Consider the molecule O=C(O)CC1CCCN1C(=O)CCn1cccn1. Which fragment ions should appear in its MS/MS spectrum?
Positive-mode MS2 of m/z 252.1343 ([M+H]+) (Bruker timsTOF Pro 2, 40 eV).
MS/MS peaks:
m_z = [70.0656,124.0766,114.0556,123.0564,69.0450,130.0870,184.0969,112.0770,166.0868];
h = [1000,490,189,147,144,71,52,26,22];
